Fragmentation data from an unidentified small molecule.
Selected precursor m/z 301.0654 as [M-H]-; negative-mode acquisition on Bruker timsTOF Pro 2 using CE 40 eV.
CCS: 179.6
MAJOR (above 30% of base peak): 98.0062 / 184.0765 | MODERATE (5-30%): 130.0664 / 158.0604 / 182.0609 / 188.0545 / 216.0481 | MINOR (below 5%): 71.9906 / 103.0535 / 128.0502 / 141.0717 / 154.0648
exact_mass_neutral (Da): 302.0725
Looking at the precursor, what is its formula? C15H13N2O3S-
What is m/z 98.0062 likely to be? C4H4NS-
So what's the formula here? C15H14N2O3S
rdbe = 10
Functional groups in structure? carboxylic acid, amide, benzene ring
In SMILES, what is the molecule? Cc1nscc1C(=O)N1Cc2ccccc2CC1C(=O)O
